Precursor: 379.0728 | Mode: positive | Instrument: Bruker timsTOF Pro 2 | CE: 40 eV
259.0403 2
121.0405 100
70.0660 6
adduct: [M+H]+
neutral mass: 378.0650
formula: C17H16Cl2N4O2
smiles: O=C(Nc1cc(Cl)cc(Cl)c1)C1CCCN1C(=O)Nc1ccncc1
